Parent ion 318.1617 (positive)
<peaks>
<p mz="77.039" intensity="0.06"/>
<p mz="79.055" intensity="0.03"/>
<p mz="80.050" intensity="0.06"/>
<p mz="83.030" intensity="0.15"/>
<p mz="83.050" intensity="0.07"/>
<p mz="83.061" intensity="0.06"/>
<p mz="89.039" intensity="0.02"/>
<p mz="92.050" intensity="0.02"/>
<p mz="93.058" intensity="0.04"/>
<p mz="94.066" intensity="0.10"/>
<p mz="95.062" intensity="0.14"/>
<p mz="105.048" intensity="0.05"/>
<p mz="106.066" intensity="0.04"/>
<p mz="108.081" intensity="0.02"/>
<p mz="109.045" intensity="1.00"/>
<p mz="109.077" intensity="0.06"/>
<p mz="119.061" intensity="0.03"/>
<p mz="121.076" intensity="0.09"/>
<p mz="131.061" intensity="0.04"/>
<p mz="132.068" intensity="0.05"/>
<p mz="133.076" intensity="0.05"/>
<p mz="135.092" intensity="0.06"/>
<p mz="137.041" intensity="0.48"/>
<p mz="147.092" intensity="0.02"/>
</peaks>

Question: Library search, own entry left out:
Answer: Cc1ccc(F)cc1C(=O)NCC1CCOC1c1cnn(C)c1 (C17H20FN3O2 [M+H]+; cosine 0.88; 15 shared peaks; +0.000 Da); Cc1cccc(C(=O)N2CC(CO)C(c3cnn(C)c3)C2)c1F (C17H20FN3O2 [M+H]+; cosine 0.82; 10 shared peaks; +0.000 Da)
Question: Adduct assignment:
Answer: [M+H]+
Question: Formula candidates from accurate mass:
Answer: C8H22F2N7O2P (+1.1 ppm), C17H20FN3O2 (+1.5 ppm), C17H23N3OS (-5.5 ppm); 30 CHNOPSFCl formulas within 10 ppm
Question: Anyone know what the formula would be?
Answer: C17H20FN3O2
Question: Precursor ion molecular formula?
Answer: C17H21FN3O2+
Question: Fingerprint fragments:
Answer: 109.045 = fluorobenzyl
Question: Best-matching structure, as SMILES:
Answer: Cc1ccc(C(=O)NC2CCOC(c3cnn(C)c3)C2)cc1F
Question: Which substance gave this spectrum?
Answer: 3-fluoro-4-methyl-N-[2-(1-methyl-1H-pyrazol-4-yl)oxan-4-yl]benzamide
Question: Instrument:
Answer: Bruker timsTOF Pro 2
Question: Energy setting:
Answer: 60 eV
Question: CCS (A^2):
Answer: 185.7
